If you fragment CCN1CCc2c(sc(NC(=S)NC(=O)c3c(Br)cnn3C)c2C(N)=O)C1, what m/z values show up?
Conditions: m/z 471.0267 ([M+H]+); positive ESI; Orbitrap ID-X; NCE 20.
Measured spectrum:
strong (>30%): 268.0574 58.0650 210.9996 266.0416
medium (5-30%): 169.0431 413.9695
weak (<5%): 186.0043 251.0308
